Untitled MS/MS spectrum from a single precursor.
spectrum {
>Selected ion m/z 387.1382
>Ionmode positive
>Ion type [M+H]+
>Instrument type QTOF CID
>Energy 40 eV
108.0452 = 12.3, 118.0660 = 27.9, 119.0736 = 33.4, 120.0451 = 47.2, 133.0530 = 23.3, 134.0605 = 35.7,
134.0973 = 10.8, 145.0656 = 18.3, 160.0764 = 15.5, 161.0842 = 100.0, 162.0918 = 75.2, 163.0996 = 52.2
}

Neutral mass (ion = [M+H]+): 387.1382 - 1.0073 = 386.1309 Da.
Mass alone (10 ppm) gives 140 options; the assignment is C20H22N2O4S, error +2.3 ppm, RDBE 11.
Working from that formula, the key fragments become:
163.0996 C10H13NO+, loss of C10H10NO3S
162.0918 C10H12NO+, loss of C10H11NO3S
161.0842 C10H11NO+, loss of C10H12NO3S
145.0656 C10H9O+, loss of C10H14N2O3S
134.0605 C8H8NO+, loss of C12H15NO3S
133.0530 C8H7NO+, loss of C12H16NO3S
120.0451 C7H6NO+, loss of C13H17NO3S
119.0736 C8H9N+, loss of C12H14NO4S
118.0660 C8H8N+, loss of C12H15NO4S
Matched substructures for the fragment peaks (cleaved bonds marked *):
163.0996 *N1CC(CC)Oc2ccccc21
162.0918 *N1CC(CC)Oc2ccccc21
145.0656 *CC(CC)Oc1ccccc1*
134.0605 *C1CN(*)c2ccccc2O1
Verdict: c12ccc(S(=O)(=O)N3CC(CC)Oc4ccccc43)cc1CCN2C(C)=O (formula C20H22N2O4S).
